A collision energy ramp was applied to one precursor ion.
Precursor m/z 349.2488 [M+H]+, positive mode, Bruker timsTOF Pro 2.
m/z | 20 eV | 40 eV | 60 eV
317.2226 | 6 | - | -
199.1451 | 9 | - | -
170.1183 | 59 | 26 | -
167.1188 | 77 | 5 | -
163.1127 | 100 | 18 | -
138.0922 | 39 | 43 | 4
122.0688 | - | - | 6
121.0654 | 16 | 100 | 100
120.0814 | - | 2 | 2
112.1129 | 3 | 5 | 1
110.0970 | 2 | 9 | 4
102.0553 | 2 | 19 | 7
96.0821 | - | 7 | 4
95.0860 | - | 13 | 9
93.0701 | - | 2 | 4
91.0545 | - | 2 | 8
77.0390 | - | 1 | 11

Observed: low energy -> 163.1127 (C11H15O+) base peak; high energy -> 121.0654 (C8H9O+) base peak.
{"fragments": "170.1183 C9H16NO2+, 167.1188 C9H15N2O+, 163.1127 C11H15O+, 138.0922 C8H12NO+, 121.0654 C8H9O+, 95.0860 C7H11+, 77.0390 C6H5+", "formula": "C20H32N2O3", "smiles": "CCCOc1ccc(CNC(=O)N2CCCC(C)(OC)CC2)c(C)c1"}
